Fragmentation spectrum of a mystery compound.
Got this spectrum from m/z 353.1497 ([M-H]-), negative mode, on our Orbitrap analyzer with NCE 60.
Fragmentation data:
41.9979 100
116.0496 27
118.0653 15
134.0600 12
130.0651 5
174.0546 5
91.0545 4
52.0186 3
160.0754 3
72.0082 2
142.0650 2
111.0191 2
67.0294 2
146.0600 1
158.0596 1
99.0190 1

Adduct [M-H]- -> M = 353.1497 + 1.0073 = 354.1570 Da
formula_candidates=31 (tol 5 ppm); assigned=C20H22N2O4; error=-2.8 ppm; rdbe=11
Fragment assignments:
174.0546 C10H8NO2-, loss of C10H13NO2
134.0600 C8H8NO-, loss of C12H13NO3
130.0651 C9H8N-, loss of C11H13NO4
118.0653 C8H8N-, loss of C12H13NO4
116.0496 C8H6N-, loss of C12H15NO4
91.0545 C7H7-, loss of C13H14N2O4
41.9979 CNO-, loss of C19H21NO3; cyanate
Best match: c1cccc(CC(NC(=O)CNC(=O)c2ccc(C)cc2)C(=O)OC)c1 [C20H22N2O4]
No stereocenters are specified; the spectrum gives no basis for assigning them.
